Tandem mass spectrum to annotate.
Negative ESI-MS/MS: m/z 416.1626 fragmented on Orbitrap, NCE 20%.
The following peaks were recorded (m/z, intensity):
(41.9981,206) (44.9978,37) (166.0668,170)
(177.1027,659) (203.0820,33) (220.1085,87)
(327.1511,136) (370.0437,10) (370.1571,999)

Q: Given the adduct [M+HCOO]-, what is the neutral mass? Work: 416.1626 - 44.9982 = 371.1644 Da.
Candidate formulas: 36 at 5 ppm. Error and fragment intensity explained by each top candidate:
C20H22FN3O3 -0.3 ppm, 100%
C10H20F3N9O3 +0.7 ppm, 100%
C16H21N9S +0.9 ppm, 100%
C23H21N3O2 +2.7 ppm, 100%
The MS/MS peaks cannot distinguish C20H22FN3O3 from C16H21N9S. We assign C20H22FN3O3 (-0.3 ppm error, RDBE 11).
Fragments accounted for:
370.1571 C20H21FN3O3-, loss of formic acid from the adduct (CH2O2)
327.1511 C19H20FN2O2-, loss of C2H3NO3
220.1085 C11H14N3O2-, loss of C10H9FO3
177.1027 C10H13N2O-, loss of C11H10FNO4
41.9981 CNO-, loss of C20H23FN2O4; cyanate
This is N-(4-{[(6-fluoro-3,4-dihydro-2H-1-benzopyran-3-yl)carbamoyl]amino}-2,6-dimethylphenyl)acetamide (C20H22FN3O3): CC(=O)Nc1c(C)cc(NC(=O)NC2COc3ccc(F)cc3C2)cc1C
